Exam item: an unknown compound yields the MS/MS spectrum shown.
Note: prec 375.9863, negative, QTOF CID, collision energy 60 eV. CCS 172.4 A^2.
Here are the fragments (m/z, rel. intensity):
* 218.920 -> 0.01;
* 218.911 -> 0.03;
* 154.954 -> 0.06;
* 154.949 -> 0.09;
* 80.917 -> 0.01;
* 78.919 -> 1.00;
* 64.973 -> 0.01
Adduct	[M-H]-
Diagnostic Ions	78.919 = bromide
Formula	C13H16BrNO5S
Rdbe	6
Groups	carboxylic acid; methoxy; sulfonamide; benzene ring; pyrrolidine; aryl bromide
Smiles	Brc1ccc(S(=O)(=O)N2CCCC2(COC)C(=O)O)cc1
Name	1-(4-bromobenzenesulfonyl)-2-(methoxymethyl)pyrrolidine-2-carboxylic acid
